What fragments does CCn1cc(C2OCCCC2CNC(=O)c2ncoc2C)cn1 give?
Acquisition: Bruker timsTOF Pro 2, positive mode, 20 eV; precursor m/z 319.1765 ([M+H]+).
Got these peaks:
109.076 3 C6H9N2+
110.025 4 C5H4NO2+
139.051 6 C6H7N2O2+
149.108 21 C9H13N2+
175.123 8 C11H15N2+
181.134 40 C10H17N2O+
193.134 100 C11H17N2O+
